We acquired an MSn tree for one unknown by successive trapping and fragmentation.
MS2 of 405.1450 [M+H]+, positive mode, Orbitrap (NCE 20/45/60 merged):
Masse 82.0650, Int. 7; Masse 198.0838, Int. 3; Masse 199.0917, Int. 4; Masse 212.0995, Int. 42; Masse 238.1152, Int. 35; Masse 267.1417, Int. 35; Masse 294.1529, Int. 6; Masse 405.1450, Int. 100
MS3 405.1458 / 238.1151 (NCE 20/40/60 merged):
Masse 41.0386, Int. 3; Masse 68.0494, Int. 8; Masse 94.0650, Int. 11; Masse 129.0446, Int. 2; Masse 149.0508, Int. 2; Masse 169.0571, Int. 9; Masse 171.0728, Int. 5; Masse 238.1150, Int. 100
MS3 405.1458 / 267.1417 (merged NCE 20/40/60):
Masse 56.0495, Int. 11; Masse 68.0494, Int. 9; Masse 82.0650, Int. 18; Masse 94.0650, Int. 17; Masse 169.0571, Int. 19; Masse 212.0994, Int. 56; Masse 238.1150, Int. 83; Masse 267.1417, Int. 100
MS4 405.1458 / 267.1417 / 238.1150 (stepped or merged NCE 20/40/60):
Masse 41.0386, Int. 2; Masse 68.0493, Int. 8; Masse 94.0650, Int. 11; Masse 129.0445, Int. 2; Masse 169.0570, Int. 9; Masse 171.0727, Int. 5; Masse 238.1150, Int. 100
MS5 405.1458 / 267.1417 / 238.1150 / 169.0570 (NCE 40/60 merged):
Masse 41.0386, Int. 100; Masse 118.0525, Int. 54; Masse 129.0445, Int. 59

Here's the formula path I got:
C16H18F5N6O+, minus C4H4F3N3O gives C12H14F2N3+
C16H18F5N6O+, minus C3HF3N2O gives C13H17F2N4+, minus CH3N gives C12H14F2N3+, minus C4H7N gives C8H7F2N2+
1. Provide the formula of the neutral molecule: C16H17F5N6O
2. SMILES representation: FC(F)c1cc(N2CCN(Cc3nnc(C(F)(F)F)o3)CC2)nc(C2CC2)n1
